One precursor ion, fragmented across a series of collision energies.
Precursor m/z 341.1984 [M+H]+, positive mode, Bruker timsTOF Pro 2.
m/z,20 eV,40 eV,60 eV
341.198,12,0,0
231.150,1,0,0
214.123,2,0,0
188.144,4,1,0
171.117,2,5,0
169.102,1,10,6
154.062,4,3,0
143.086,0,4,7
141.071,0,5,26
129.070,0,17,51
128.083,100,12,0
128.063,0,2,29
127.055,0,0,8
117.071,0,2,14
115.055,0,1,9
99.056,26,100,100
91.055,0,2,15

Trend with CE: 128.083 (C5H10N3O+) dominant early, 99.056 (C4H7N2O+) dominant late.
Which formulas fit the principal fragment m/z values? 169.102 C13H13+, 141.071 C11H9+, 129.070 C10H9+, 128.083 C5H10N3O+, 128.063 C10H8+, 117.071 C9H9+, 99.056 C4H7N2O+, 91.055 C7H7+
Elemental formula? C19H24N4O2
Putative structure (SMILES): c1(C)noc(CCNC(=O)NC2C3CCC2Cc2ccccc2C3)n1
Name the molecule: 3-[2-(3-methyl-1,2,4-oxadiazol-5-yl)ethyl]-1-{tricyclo[8.2.1.0,3,8]trideca-3,5,7-trien-13-yl}urea
